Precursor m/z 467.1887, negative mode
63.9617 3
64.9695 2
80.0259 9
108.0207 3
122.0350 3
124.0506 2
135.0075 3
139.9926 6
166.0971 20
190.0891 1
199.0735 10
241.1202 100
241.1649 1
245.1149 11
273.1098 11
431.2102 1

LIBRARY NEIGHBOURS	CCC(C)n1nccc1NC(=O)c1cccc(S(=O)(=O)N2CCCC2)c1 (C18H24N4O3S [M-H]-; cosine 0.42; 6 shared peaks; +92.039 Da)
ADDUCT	[M+Cl]-
FORMULA	C22H32N4O3S
GROUPS	amide, sulfonamide, benzene ring, pyrazole
SMILES	CCN(C1CCCCC1)S(=O)(=O)c1ccc(C(=O)Nc2cc(C)nn2C(C)C)cc1
INSTRUMENT	Orbitrap ID-X
COLLISION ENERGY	NCE 60
